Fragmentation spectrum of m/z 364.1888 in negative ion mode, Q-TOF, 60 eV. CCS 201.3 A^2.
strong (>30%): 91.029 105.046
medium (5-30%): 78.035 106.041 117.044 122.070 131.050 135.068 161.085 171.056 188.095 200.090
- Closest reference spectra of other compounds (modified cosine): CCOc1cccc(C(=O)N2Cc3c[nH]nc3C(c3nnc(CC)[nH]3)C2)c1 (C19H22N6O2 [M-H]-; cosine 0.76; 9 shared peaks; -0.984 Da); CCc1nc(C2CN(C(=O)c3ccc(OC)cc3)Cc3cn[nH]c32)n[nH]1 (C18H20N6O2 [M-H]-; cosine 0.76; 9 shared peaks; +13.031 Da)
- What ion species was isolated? [M-H]-
- Possible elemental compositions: C19H23N7O (-0.9 ppm), C18H27N3O5 (+2.8 ppm), C9H26F3N9OS (+7.6 ppm), C21H29F2NS (-7.7 ppm), C15H29ClFN5O2 (-9.0 ppm); 40 CHNOPSFCl formulas within 10 ppm
- Which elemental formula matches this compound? C19H23N7O
- Assign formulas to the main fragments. 105.046 C6H5N2-; 91.029 C5H3N2-; 78.035 C5H4N-
- Which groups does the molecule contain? amide; aniline nitrogen; benzene ring; pyrazole
- Write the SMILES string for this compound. CCc1nnc(C2CN(C(=O)c3cccc(N(C)C)c3)Cc3c[nH]nc32)[nH]1
